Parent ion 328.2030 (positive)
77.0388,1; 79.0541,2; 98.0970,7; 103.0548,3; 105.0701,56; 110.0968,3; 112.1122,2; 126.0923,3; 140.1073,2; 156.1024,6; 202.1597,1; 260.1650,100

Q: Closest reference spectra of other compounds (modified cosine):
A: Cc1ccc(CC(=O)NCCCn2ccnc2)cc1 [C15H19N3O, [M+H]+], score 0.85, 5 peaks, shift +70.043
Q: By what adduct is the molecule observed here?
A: [M+H]+
Q: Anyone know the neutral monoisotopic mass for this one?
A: 327.1947
Q: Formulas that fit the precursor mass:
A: C9H26FN9OS (-2.4 ppm), C18H30ClNO2 (-2.4 ppm), C19H25N3O2 (+3.2 ppm), C12H22FN9O (+7.9 ppm); 27 CHNOPSFCl formulas within 10 ppm
Q: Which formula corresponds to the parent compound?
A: C19H25N3O2
Q: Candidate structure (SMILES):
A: n1(CC2CCCCN2C(=O)COCCc2ccccc2)cccn1
Q: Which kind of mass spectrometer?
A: Bruker timsTOF Pro 2
Q: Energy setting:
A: 40 eV
Q: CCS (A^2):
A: 173.9
